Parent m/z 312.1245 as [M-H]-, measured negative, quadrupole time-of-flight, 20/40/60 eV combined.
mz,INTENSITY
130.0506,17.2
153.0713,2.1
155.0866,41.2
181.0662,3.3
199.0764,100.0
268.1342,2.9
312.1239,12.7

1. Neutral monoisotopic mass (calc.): 313.1314
2. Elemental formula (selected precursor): C18H18NO4-
3. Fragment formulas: 181.0662 C13H9O-, 155.0866 C12H11-, 130.0506 C5H8NO3-
4. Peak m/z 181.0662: C13H9O-
5. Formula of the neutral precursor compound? C18H19NO4
6. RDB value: 10
7. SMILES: C1COCC(C(=O)O)N1C(=O)CCc1ccc2ccccc2c1
